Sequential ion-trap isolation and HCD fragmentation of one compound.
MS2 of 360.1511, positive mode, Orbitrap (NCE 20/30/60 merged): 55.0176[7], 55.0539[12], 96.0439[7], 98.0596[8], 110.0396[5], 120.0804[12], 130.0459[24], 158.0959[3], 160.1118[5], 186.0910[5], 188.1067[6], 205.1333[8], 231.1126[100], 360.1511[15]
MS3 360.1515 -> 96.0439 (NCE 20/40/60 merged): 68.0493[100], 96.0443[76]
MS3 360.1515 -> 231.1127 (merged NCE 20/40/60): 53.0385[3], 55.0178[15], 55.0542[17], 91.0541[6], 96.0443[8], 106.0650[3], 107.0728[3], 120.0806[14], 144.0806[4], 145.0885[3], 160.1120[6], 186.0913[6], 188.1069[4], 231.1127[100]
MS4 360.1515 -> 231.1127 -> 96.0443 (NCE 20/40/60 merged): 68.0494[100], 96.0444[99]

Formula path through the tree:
C19H20F2N3O2+ -(C14H14F2N2O)-> C5H6NO+
C19H20F2N3O2+ -(C6H5F2N)-> C13H15N2O2+ -(C8H9NO)-> C5H6NO+
adduct	[M+H]+
formula	C19H19F2N3O2
smiles	Cc1ccc(N2CC(CNC(=O)Nc3c(F)cccc3F)CC2=O)cc1
